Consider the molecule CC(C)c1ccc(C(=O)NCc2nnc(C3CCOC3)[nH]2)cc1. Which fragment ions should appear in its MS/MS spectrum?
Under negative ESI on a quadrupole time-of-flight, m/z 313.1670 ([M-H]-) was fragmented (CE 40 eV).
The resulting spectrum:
162.093	999	C10H12NO-
168.078	164
138.067	154	C6H8N3O-
313.166	68	C17H21N4O2-
108.057	56	C5H6N3-
Collision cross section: 191.5
